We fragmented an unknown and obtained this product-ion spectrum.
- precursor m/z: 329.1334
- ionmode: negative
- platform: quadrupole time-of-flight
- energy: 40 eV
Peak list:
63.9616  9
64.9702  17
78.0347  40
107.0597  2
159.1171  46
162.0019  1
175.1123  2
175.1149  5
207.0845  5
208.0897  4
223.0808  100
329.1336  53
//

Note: [M-H]- assumed; M = 329.1334 + 1.0073 = 330.1407 Da.
Tolerance 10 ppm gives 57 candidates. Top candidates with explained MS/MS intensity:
C9H24FN6O2PS +1.1 ppm, 100%
C18H22N2O2S +1.4 ppm, 100%
C8H20F2N8O2S +2.7 ppm, 100%
Rather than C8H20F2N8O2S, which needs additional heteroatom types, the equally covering C18H22N2O2S is selected (+1.4 ppm, RDBE 9).
Candidate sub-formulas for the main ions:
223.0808 C12H15O2S-, loss of C6H6N2
207.0845 C12H15OS-, loss of C6H6N2O
159.1171 C12H15-, loss of C6H6N2O2S
78.0347 C5H4N-, loss of C13H17NO2S
64.9702 HO2S-, loss of C18H20N2
63.9616 O2S-, loss of C18H21N2
Interpreted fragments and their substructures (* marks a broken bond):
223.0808 *S(=O)(=O)c1ccc(C2CCCCC2)cc1
159.1171 *c1ccc(C2CCCCC2)cc1
78.0347 *c1ccncc1
The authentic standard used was 4-cyclohexyl-N-[(pyridin-4-yl)methyl]benzene-1-sulfonamide, C18H22N2O2S, SMILES O=S(=O)(NCc1ccncc1)c1ccc(C2CCCCC2)cc1.
